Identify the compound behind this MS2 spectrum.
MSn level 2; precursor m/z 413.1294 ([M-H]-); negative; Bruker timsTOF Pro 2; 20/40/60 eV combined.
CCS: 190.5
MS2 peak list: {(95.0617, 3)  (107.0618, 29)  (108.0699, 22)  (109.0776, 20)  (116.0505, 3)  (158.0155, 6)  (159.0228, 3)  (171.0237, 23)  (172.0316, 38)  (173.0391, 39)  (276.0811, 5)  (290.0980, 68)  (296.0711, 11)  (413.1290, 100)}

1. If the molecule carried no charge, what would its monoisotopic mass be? 414.1362
2. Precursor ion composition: C20H21N4O4S-
3. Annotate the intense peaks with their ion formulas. 290.0980 C14H16N3O2S-; 173.0391 C6H9N2O2S-; 107.0618 C6H7N2-
4. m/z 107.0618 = C6H7N2-
5. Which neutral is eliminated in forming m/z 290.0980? C6H5NO2
6. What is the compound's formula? C20H22N4O4S
7. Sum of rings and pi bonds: 12
8. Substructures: amide, aniline nitrogen, sulfonamide, benzene ring, furan, pyrazole
9. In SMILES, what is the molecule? Cc1nn(CC(=O)NCc2ccco2)c(C)c1S(=O)(=O)N1CCc2ccccc21
